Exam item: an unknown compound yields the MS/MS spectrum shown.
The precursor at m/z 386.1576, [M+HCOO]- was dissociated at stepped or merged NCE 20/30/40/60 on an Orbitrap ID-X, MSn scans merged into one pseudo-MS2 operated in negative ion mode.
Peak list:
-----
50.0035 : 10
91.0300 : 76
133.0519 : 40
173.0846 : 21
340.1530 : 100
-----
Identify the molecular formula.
C16H19N7O2
Output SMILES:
Cn1c(=O)cc(N2CCC(Nc3ncnn4cccc34)C2)n(C)c1=O
